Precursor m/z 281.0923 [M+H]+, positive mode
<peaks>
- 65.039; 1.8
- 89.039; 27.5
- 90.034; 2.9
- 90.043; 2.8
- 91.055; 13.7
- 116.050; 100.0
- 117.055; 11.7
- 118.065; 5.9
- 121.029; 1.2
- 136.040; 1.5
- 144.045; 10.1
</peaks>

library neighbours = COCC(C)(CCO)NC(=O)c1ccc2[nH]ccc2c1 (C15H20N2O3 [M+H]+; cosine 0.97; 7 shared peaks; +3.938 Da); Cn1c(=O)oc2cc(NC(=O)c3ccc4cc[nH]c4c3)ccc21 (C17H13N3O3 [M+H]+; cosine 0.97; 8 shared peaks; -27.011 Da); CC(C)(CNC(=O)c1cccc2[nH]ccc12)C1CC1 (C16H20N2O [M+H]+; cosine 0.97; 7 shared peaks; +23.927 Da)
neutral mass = 280.0848
candidate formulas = C16H12N2O3 (+0.8 ppm), C11H13ClN6O (+3.9 ppm), C15H17ClO3 (-5.7 ppm), C8H17ClN6OS (-8.2 ppm), C10H17ClN2O5 (+8.7 ppm); 36 CHNOPSFCl formulas within 10 ppm
formula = C16H12N2O3
fragments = 144.045 C9H6NO+; 118.065 C8H8N+; 116.050 C8H6N+; 89.039 C7H5+
groups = carboxylic acid; amide; benzene ring; indole
name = 3-(1H-indole-5-amido)benzoic acid
smiles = O=C(O)c1cccc(NC(=O)c2ccc3[nH]ccc3c2)c1
instrument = Bruker timsTOF Pro 2
collision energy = 60 eV
ccs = 168.2
